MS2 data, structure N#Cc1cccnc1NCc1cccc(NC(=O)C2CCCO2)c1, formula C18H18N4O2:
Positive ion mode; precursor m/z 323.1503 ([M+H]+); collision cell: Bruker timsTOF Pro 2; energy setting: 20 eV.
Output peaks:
strong (>30%): 204.1025 176.1078
medium (5-30%): 323.1506 148.0762
weak (<5%): 108.0816 160.0765
